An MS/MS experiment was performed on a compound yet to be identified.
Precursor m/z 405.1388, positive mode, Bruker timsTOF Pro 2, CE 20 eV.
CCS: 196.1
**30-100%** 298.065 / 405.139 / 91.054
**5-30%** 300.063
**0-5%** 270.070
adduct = [M+H]+
formula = C22H20N4O2S
groups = amide; thioether; benzene ring; furan
smiles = CN(C(=O)CSc1nnc(-c2ccco2)n1Cc1ccccc1)c1ccccc1
name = 2-{[4-benzyl-5-(furan-2-yl)-4H-1,2,4-triazol-3-yl]sulfanyl}-N-methyl-N-phenylacetamide
